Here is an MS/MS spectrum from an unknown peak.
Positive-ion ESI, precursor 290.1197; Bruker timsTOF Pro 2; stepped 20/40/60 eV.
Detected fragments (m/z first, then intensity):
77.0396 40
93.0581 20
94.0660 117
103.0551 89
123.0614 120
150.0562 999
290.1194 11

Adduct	[M+H]+
Formula	C16H16FNO3
Smiles	Cc1cc(C)c(C(=O)OCCc2ccccc2F)c(=O)[nH]1
